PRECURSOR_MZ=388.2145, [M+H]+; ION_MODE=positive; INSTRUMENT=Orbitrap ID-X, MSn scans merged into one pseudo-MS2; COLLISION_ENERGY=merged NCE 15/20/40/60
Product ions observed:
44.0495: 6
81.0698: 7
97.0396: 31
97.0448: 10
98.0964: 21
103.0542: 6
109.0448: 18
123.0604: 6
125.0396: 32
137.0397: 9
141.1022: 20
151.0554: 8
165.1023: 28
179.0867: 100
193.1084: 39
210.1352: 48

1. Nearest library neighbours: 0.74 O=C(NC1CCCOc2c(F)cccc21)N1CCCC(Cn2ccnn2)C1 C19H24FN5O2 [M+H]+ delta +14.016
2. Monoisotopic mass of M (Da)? 387.2071
3. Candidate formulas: C20H26FN5O2 (+0.4 ppm), C11H29N7O8 (-1.4 ppm), C20H34FNOS2 (+1.6 ppm), C17H30ClF4N3 (+2.0 ppm), C15H35ClN3O4P (+4.8 ppm); 29 CHNOPSFCl formulas within 5 ppm
4. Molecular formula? C20H26FN5O2
5. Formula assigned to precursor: C20H27FN5O2+
6. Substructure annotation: urea, benzene ring, piperidine, aryl fluoride
7. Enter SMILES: CC1(C)CC(NC(=O)N2CCC(Cn3ccnn3)CC2)c2ccc(F)cc2O1
